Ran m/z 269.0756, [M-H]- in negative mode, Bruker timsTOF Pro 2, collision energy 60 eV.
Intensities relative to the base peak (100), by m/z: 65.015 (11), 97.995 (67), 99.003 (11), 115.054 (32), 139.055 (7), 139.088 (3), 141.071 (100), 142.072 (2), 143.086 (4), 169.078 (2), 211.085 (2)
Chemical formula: C15H14N2OS
Please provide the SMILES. O=C(Nc1nccs1)C1CC12CCc1ccccc12
